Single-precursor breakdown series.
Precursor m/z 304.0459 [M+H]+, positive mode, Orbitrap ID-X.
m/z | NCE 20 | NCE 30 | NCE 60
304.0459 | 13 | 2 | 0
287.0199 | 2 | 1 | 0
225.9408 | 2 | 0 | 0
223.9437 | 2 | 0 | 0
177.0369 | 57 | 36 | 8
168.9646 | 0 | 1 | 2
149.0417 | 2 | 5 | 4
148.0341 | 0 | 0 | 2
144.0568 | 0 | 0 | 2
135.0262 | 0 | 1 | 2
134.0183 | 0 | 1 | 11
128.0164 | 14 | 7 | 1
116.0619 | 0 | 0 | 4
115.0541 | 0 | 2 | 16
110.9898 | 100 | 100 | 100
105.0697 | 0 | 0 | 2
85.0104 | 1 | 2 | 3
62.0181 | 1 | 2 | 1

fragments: 177.0369 C10H9OS+; 134.0183 C8H6S+; 128.0164 C5H6NOS+; 110.9898 C5H3OS+
formula: C15H13NO2S2
smiles: O=C(NCCc1ccc(-c2ccoc2)s1)c1ccsc1
